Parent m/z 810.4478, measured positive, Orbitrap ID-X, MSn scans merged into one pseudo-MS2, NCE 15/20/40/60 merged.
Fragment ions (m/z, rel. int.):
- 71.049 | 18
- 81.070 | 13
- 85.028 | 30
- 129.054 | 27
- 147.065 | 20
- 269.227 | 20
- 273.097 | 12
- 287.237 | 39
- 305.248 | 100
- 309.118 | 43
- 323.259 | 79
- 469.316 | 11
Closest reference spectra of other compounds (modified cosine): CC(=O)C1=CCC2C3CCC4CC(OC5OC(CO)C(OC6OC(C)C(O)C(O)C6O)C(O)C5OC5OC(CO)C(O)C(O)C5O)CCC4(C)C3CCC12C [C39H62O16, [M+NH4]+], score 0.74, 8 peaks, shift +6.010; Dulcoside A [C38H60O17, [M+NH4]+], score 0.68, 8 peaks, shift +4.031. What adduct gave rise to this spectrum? [M+NH4]+. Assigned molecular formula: C38H64O17. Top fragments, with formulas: 323.259 C20H35O3+, 309.118 C12H21O9+, 305.248 C20H33O2+. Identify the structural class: Terpene glycosides. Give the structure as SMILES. CC1OC(OC2C(CO)OC(OC3CCC4(C)C5CCC(C)(C(CO)OC6OC(CO)C(O)C(O)C6O)CC5=CCC4C3(C)C)C(O)C2O)C(O)C(O)C1O.
